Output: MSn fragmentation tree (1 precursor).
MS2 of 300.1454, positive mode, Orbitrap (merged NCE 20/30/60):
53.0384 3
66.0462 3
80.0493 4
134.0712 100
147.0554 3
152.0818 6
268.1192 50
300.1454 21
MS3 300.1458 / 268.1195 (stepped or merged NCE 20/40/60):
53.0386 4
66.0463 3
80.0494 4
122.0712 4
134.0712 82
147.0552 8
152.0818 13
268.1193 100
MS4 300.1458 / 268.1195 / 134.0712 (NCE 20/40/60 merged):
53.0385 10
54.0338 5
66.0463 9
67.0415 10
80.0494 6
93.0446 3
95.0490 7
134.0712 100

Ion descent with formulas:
C15H18N5O2+, minus CH4O gives C14H14N5O+, minus C7H6N2O gives C7H8N3+
{"adduct": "[M+H]+", "formula": "C15H17N5O2", "smiles": "COCc1nc2n(n1)CC(Nc1nc3ccccc3o1)CC2"}
